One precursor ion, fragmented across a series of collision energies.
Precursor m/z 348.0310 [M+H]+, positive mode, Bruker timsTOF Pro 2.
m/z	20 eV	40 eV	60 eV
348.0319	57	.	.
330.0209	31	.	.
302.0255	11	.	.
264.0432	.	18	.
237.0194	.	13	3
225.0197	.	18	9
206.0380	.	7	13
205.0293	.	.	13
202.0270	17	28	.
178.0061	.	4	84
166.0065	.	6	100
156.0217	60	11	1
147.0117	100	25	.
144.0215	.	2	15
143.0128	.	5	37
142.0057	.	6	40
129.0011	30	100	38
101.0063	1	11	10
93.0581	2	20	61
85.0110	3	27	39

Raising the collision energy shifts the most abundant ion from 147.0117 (C5H7O3S+) to 166.0065 (C8H5ClNO+).
Question: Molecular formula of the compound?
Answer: C13H14ClNO6S
Question: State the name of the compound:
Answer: 2-[2-chloro-4-(1,1-dioxo-1lambda6-thiolane-3-amido)phenoxy]acetic acid
Question: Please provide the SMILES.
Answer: O=C(O)COc1ccc(NC(=O)C2CCS(=O)(=O)C2)cc1Cl
